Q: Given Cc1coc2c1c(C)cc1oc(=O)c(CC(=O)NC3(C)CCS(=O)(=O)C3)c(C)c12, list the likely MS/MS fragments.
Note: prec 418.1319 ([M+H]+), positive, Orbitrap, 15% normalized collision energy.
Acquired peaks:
114.102 (22), 241.086 (14, C15H13O3+), 269.081 (100, C16H13O4+), 418.133 (4, C21H24NO6S+)
